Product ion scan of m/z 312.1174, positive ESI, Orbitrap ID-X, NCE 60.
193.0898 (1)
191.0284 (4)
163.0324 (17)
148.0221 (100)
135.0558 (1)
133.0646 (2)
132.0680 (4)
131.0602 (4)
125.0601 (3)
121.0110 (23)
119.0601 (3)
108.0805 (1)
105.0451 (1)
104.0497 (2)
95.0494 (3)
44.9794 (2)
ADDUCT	[M+H]+
FORMULA	C17H17N3OS
PRECURSOR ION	C17H18N3OS+
FRAGMENTS	163.0324 C8H7N2S+; 148.0221 C8H6NS+; 132.0680 C8H8N2+
SMILES	N1(C(N)=S)N=C(c2cccc(OC)c2)CC1c1ccccc1
